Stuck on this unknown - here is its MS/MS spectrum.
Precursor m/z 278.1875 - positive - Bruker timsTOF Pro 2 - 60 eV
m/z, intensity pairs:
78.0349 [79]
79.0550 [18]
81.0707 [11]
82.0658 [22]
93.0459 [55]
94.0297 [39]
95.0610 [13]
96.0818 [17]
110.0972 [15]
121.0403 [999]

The [M+H]+ assignment implies a neutral mass of 278.1875 - 1.0073 = 277.1802 Da.
For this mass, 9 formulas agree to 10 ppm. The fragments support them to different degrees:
C12H24FN3O3 +0.2 ppm, 100%
C8H23N9S +1.8 ppm, 89%
C15H23N3O2 +4.3 ppm, 100%
C10H24ClN7 +7.4 ppm, 91%
Fragment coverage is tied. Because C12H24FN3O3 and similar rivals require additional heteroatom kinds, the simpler C15H23N3O2 is chosen (+4.3 ppm; RDBE 6).
Top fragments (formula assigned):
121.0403 C6H5N2O+, loss of C9H19NO
93.0459 C5H5N2+, loss of C10H19NO2
78.0349 C5H4N+, loss of C10H20N2O2
Which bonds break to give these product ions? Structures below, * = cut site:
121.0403 *C(=O)Nc1cccnc1
93.0459 *Nc1cccnc1
78.0349 *c1cccnc1
So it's c1ncccc1NC(=O)N1CCCC1(CCC)COC, which fits C15H23N3O2.
